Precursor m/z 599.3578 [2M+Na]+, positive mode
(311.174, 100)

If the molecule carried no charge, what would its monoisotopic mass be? 288.1838. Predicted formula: C17H24N2O2. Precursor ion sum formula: C34H48N4NaO4+. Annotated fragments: 311.174 C17H24N2NaO2+. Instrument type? Bruker timsTOF Pro 2. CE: 40 eV. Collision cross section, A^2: 237.5.
